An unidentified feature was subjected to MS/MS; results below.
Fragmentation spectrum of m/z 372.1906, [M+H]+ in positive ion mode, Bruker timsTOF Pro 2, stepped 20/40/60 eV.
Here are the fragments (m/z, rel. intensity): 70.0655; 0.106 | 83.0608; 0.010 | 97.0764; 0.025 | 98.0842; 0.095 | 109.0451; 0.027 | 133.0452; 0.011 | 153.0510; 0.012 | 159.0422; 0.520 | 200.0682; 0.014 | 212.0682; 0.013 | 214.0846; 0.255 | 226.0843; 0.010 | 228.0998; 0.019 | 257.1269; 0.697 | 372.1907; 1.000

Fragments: 257.1269 C13H16F3N2+, 214.0846 C11H11F3N+, 159.0422 C8H6F3+, 98.0842 C5H10N2+, 70.0655 C4H8N+
Formula: C18H24F3N3O2
Rdbe: 7
Groups: amide; tertiary amine; benzene ring; piperazine; morpholine; trifluoromethyl
Smiles: O=C(CN1CCN(Cc2cccc(C(F)(F)F)c2)CC1)N1CCOCC1
